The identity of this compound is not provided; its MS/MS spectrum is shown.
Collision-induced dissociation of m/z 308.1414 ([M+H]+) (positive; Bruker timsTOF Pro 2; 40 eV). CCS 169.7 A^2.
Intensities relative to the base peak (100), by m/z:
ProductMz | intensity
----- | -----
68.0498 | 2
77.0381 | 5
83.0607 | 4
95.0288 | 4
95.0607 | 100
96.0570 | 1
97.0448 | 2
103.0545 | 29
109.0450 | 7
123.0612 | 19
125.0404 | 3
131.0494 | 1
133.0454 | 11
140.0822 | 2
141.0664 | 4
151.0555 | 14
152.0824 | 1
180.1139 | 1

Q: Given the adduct [M+H]+, what is the neutral mass? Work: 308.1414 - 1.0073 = 307.1341 Da.
Of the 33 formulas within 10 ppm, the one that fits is C15H18FN3O3 (+2.9 ppm, RDBE 8).
Fragments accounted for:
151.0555 C9H8FO+, loss of C6H11N3O2
133.0454 C9H6F+, loss of C6H13N3O3
123.0612 C8H8F+, loss of C7H11N3O3
109.0450 C7H6F+, loss of C8H13N3O3; fluorobenzyl
103.0545 C8H7+, loss of C7H12FN3O3
95.0607 C5H7N2+, loss of C10H12FNO3
77.0381 C6H5+, loss of C9H14FN3O3; phenyl
Fragments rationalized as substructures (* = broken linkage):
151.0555 *CC(*)COc1ccc(F)cc1
95.0607 *Cn1cc(C)cn1
77.0381 *c1ccc(*)cc1
It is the C15H18FN3O3 compound drawn as O=C(Cn1cc(C)cn1)NCC(O)COc1ccc(F)cc1.
Other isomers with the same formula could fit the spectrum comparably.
